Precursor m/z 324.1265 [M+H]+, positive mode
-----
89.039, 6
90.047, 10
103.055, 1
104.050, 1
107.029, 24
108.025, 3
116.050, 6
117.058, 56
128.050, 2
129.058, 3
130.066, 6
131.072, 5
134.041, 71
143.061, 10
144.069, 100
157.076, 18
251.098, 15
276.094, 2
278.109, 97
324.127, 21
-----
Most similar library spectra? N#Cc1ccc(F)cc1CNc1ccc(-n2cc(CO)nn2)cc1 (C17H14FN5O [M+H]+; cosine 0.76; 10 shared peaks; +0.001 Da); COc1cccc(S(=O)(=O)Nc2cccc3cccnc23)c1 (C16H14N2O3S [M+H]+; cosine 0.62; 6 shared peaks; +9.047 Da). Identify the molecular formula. C17H14FN5O. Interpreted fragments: 143.061 C9H7N2+; 134.041 C8H5FN+; 116.050 C8H6N+; 107.029 C7H4F+; 89.039 C7H5+. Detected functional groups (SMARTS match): alcohol; aniline nitrogen; nitrile; benzene ring; aryl fluoride. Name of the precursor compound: 4-fluoro-3-[({4-[4-(hydroxymethyl)-1H-1,2,3-triazol-1-yl]phenyl}amino)methyl]benzonitrile. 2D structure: N#Cc1ccc(F)c(CNc2ccc(-n3cc(CO)nn3)cc2)c1. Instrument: Bruker timsTOF Pro 2. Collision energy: 20/40/60 eV combined. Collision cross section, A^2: 185.9.
